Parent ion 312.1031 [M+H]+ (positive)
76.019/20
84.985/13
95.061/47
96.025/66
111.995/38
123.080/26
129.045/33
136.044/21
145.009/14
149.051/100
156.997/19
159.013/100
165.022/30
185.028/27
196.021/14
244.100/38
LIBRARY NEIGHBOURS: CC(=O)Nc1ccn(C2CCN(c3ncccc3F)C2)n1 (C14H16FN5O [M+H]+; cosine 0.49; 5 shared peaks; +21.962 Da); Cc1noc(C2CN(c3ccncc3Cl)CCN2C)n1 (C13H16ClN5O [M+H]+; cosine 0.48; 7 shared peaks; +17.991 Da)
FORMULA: C13H15ClFN5O
NAME: 3-chloro-5-fluoro-N-[2-(methoxymethyl)-5H,6H,7H,8H-[1,2,4]triazolo[1,5-a]pyridin-6-yl]pyridin-4-amine
SMILES: C1C(Nc2c(F)cncc2Cl)CCc2nc(COC)nn21
INSTRUMENT: Bruker timsTOF Pro 2
COLLISION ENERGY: 60 eV
CCS: 169.8
